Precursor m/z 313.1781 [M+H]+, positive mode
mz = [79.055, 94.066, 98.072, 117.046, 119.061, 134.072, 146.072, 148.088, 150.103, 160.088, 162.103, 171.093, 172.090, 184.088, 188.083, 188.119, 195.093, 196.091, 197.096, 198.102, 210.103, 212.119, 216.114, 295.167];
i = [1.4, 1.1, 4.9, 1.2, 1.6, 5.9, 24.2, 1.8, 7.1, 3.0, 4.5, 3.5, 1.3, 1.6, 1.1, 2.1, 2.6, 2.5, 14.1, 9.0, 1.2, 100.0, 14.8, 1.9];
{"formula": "C16H20N6O", "fragments": "216.114 C12H14N3O+, 212.119 C13H14N3+, 198.102 C12H12N3+, 150.103 C8H12N3+, 146.072 C8H8N3+", "smiles": "Cc1ccc(C#N)c(N2CCCC(O)(Cc3nncn3C)C2)n1", "instrument": "Bruker timsTOF Pro 2", "collision_energy": "40 eV", "ccs": "169.4"}
